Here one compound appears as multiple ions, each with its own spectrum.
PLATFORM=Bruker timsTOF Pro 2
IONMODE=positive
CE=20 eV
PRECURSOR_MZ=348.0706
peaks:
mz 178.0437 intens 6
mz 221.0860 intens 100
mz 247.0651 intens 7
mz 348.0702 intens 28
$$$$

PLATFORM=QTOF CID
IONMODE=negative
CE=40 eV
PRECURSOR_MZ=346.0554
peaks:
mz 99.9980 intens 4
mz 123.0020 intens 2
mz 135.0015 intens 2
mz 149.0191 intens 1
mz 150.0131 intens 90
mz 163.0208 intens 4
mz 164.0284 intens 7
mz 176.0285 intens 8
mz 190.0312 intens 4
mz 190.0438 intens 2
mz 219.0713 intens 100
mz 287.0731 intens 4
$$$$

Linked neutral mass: 347.0633 from 348.0706 as [M+H]+; 347.0627 from 346.0554 as [M-H]-
formula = C13H13N7OS2
fragments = from the [M-H]- precursor, 219.0713 C10H11N4S-; 176.0285 C8H6N3S-; 164.0284 C7H6N3S-; 150.0131 C6H4N3S-; 99.9980 C2H2N3S-
smiles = O=C(Nc1cnsn1)N1CCN(c2ncnc3sccc23)CC1
